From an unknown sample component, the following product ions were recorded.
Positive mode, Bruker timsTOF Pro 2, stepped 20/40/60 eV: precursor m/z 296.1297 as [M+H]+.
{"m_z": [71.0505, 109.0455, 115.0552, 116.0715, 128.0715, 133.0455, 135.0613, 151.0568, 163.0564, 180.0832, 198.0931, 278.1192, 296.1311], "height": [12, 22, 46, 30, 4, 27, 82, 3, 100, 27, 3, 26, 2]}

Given [M+H]+, one obtains M = 296.1297 - 1.0073 = 295.1224 Da.
Candidates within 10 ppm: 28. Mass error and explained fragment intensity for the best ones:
C15H18FNO4 +1.5 ppm, 89%
C9H19FN5O3P +5.0 ppm, 68%
C8H15F2N7O3 +6.7 ppm, 84%
C13H15F2N5O -6.9 ppm, 81%
C15H19ClFN3 -9.3 ppm, 81%
Since C15H18FNO4 explains more fragment intensity than any rival, it was chosen (+1.5 ppm, RDBE 7).
The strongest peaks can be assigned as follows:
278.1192 C15H17FNO3+, loss of water (H2O)
180.0832 C10H11FNO+, loss of C5H8O3
163.0564 C10H8FO+, loss of C5H11NO3
135.0613 C9H8F+, loss of C6H11NO4
133.0455 C9H6F+, loss of C6H13NO4
116.0715 C5H10NO2+, loss of C10H9FO2
109.0455 C7H6F+, loss of C8H13NO4; fluorobenzyl
Here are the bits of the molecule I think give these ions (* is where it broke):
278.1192 *C(=O)C(CNC(=O)C1CCCO1)Cc1cccc(F)c1
163.0564 *CC(Cc1cccc(F)c1)C(*)=O
135.0613 *CC(*)Cc1cccc(F)c1
133.0455 *CC(*)Cc1cccc(F)c1
Structure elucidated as c1cc(F)cc(CC(CNC(=O)C2CCCO2)C(=O)O)c1; its formula is C15H18FNO4.
